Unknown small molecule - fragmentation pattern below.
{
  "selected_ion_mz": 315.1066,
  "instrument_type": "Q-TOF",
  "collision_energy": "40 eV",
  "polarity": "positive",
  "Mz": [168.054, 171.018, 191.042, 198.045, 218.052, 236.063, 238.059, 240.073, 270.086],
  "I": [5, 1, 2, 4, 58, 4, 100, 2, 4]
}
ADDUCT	[M+H]+
FORMULA	C13H13F3N4O2
SMILES	COC1CC(C(N)=O)N(c2nc(C(F)(F)F)ccc2C#N)C1
